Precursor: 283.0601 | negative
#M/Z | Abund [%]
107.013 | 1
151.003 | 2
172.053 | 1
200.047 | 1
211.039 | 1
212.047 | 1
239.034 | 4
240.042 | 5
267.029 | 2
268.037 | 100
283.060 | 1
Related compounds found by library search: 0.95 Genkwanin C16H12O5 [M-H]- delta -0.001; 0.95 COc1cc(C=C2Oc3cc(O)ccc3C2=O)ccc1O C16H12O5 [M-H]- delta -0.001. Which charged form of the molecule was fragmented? [M-H]-. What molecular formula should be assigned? C16H12O5. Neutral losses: CH3 (a methyl radical) to 268.037. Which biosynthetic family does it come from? Shikimates and Phenylpropanoids > Flavonoids > Flavones. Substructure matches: phenol; methoxy; benzene ring. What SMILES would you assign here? COc1ccc(-c2cc(=O)c3c(O)cc(O)cc3o2)cc1. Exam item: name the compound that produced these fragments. acacetin. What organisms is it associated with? Ginkgo biloba, Carthamus tinctorius, Volkameria inermis, Salvia yosgadensis and others. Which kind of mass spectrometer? Orbitrap ID-X. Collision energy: NCE 45.
